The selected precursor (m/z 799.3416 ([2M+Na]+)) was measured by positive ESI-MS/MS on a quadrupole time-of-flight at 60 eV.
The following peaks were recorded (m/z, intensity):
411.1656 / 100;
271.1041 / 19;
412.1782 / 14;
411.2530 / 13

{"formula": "C19H24N4O5", "precursor_ion": "C38H48N8NaO10+", "groups": "carboxylic acid, amide, lactam, benzene ring, piperazine, imidazole", "smiles": "CCCn1c(=O)n(CCC(=O)N2CCNC(=O)C2CC(=O)O)c2ccccc21", "name": "2-{3-oxo-1-[3-(2-oxo-3-propyl-2,3-dihydro-1H-1,3-benzodiazol-1-yl)propanoyl]piperazin-2-yl}acetic acid"}
